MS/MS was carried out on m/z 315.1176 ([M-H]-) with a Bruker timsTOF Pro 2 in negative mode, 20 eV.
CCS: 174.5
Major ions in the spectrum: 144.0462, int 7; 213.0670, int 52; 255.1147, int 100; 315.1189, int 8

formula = C17H20N2O2S
rdbe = 9
smiles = CC(C)C1CN(C(=O)c2cc3ccccc3c(=O)[nH]2)CCS1
name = 3-[2-(propan-2-yl)thiomorpholine-4-carbonyl]-1,2-dihydroisoquinolin-1-one
